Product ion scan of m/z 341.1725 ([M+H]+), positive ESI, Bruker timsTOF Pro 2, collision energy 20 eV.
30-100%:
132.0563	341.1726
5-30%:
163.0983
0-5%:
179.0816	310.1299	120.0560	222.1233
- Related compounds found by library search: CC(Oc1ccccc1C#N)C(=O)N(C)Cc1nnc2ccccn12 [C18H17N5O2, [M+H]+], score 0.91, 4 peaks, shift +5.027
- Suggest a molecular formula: C17H20N6O2
- Notes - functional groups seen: amide; pyridine; pyrazole
- Deduced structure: CC1Cc2c(C(=O)N(C)Cc3nnc4ccccn34)n[nH]c2C(C)O1
